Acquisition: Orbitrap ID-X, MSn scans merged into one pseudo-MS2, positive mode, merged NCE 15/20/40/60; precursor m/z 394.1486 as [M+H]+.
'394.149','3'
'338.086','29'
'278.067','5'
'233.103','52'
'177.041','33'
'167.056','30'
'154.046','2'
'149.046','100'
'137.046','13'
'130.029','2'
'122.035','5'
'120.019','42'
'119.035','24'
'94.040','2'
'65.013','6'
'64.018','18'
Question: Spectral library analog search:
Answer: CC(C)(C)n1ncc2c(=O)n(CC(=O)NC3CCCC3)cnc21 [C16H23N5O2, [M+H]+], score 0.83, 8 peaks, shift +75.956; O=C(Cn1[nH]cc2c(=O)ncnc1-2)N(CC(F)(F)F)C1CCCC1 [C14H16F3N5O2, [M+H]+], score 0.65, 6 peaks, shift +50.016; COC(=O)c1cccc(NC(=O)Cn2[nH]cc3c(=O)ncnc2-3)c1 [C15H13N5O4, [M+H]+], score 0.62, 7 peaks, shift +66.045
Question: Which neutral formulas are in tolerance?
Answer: C18H18F3N5O2 (+0.2 ppm), C13H30ClFN3O3PS (-1.2 ppm), C10H22F3N7O4S (+1.8 ppm); 60 CHNOPSFCl formulas within 5 ppm
Question: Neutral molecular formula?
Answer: C18H18F3N5O2
Question: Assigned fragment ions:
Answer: 338.086 C14H11F3N5O2+; 233.103 C11H13N4O2+; 177.041 C7H5N4O2+; 149.046 C6H5N4O+; 137.046 C5H5N4O+; 120.019 C5H2N3O+; 119.035 C5H3N4+
Question: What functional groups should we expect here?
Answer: amide; benzene ring; pyrazole; pyrimidine; trifluoromethyl
Question: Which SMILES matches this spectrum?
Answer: CC(C)(C)n1ncc2c(=O)n(CC(=O)Nc3ccccc3C(F)(F)F)cnc21
